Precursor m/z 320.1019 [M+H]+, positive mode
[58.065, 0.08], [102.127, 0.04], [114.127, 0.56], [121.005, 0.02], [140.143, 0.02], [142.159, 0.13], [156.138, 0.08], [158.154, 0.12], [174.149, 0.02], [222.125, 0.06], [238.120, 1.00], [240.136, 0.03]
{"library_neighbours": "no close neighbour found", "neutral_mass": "319.0950", "formula": "C9H23NO7P2", "fragments": "238.120 C9H21NO4P+, 142.159 C9H20N+, 114.127 C7H16N+", "groups": "alcohol, tertiary amine", "name": "Ibandronic Acid", "smiles": "CCCCCN(C)CCC(O)(P(=O)(O)O)P(=O)(O)O", "instrument": "Orbitrap ID-X", "collision_energy": "30% (normalized)"}
